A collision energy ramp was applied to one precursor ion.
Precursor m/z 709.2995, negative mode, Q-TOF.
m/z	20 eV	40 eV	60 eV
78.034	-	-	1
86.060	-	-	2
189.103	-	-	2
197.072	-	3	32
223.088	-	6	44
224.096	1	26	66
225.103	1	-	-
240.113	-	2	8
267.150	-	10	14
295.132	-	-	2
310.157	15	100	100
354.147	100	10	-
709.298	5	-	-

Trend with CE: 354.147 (C19H20N3O4-) dominant early, 310.157 (C18H20N3O2-) dominant late.
Question: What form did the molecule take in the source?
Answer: [2M-H]-
Question: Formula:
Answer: C19H21N3O4
Question: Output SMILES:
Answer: CC(NC(=O)C(C)(C)C(=O)O)c1ccc(NC(=O)c2ccncc2)cc1
